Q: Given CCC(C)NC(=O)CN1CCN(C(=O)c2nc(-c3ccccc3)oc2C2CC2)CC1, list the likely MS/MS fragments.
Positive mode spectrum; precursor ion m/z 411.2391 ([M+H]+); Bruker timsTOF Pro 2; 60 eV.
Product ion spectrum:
255.113 29 C15H15N2O2+,
213.068 36,
212.073 79 C13H10NO2+,
211.088 53 C13H11N2O+,
184.076 999 C12H10NO+,
156.082 97 C11H10N+,
129.070 87,
128.063 29,
116.051 40 C8H6N+,
115.055 30,
105.034 34,
104.050 180,
103.055 113
